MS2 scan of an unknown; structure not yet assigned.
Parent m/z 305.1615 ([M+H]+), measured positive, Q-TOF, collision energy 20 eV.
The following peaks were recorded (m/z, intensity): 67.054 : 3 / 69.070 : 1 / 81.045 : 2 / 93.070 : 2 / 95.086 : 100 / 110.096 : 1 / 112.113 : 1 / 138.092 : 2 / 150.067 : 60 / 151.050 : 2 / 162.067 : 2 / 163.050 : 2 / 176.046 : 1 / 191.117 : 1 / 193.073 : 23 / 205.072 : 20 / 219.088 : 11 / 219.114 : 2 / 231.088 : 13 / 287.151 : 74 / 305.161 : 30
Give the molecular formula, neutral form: C15H20N4O3. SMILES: CC1(C)CCC(CNC(=O)c2cc(Cn3cccn3)on2)O1.
